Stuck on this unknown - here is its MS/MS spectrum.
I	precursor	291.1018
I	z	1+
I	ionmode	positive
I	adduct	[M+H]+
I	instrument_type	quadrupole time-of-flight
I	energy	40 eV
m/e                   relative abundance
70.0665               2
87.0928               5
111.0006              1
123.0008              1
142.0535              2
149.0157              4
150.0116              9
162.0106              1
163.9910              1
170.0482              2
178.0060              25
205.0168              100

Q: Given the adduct [M+H]+, what is the neutral mass? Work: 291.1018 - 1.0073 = 290.0945 Da.
Got 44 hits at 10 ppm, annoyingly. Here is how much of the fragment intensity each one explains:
C12H14N6OS -1.6 ppm, 100%
C9H12F2N6O3 +2.2 ppm, 100%
C14H15ClN4O +3.7 ppm, 100%
C13H15N4O2P +4.3 ppm, 100%
Both C14H15ClN4O and C12H14N6OS account for the product ions equally. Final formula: C14H15ClN4O (+3.7 ppm, RDBE 9).
Fragment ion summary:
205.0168 C10H6ClN2O+, loss of C4H10N2
87.0928 C4H11N2+, loss of C10H5ClN2O
Rough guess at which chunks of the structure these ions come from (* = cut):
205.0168 *C(=O)c1c[nH]nc1-c1ccccc1Cl
87.0928 *N1CCC(N)C1
Taken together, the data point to 1-[3-(2-chlorophenyl)-1H-pyrazole-4-carbonyl]pyrrolidin-3-amine (C14H15ClN4O; NC1CCN(C(=O)c2c[nH]nc2-c2ccccc2Cl)C1).
